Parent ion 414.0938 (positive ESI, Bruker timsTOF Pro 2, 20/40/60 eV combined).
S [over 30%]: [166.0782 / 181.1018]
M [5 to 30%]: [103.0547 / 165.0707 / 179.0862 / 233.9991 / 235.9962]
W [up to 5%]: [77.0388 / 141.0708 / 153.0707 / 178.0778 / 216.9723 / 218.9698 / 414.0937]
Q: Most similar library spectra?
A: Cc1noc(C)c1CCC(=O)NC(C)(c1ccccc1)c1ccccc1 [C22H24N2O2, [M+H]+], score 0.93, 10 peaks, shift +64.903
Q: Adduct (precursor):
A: [M+H]+
Q: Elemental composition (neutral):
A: C22H20ClNO3S
Q: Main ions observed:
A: 233.9991 C8H9ClNO3S+; 181.1018 C14H13+; 103.0547 C8H7+
Q: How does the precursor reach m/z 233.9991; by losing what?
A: C14H12
Q: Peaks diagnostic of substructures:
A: 77.0388 = phenyl
Q: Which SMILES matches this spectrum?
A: c1c(S(C)(=O)=O)ccc(Cl)c1C(=O)NC(Cc1ccccc1)c1ccccc1
